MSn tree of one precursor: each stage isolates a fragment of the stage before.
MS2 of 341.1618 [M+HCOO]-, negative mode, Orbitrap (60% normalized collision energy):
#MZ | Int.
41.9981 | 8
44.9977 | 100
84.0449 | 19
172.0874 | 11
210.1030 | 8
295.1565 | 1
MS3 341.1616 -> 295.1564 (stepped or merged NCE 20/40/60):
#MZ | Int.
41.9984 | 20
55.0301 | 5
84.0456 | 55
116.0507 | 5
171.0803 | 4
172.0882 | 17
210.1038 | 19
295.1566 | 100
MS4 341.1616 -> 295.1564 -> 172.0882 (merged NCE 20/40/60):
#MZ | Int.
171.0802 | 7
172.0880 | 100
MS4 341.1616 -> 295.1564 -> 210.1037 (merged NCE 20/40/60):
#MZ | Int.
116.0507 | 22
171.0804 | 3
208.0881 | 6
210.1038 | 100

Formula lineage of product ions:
C18H21N4O3- -(CH2O2)-> C17H19N4O- -(C7H9NO)-> C10H10N3-
C18H21N4O3- -(CH2O2)-> C17H19N4O- -(C4H7NO)-> C13H12N3-
{"formula": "C17H20N4O", "smiles": "O=C(NC1CCc2nnc(Cc3ccccc3)n2C1)C1CC1"}
